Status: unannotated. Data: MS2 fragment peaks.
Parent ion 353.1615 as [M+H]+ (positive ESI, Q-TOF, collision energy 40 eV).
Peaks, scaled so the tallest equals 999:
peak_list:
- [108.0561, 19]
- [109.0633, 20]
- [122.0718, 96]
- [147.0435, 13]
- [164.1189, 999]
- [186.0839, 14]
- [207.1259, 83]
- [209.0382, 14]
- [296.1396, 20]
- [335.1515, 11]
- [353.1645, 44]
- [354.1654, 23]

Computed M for [M+H]+: 353.1615 - 1.0073 = 352.1542
Of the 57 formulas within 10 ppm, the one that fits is C19H20N4O3 (+1.9 ppm, RDBE 12).
Diagnostic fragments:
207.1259 C10H15N4O+, loss of C9H6O2
164.1189 C9H14N3+, loss of C10H7NO3
122.0718 C6H8N3+, loss of C13H13NO3
Putative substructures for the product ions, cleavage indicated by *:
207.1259 *C(=O)NCCc1nnc2n1CCCCC2
164.1189 *CCc1nnc2n1CCCCC2
Result: 4-oxo-N-(2-{5H,6H,7H,8H,9H-[1,2,4]triazolo[4,3-a]azepin-3-yl}ethyl)-4H-chromene-2-carboxamide | C19H20N4O3 | O=C(NCCc1nnc2n1CCCCC2)c1cc(=O)c2ccccc2o1
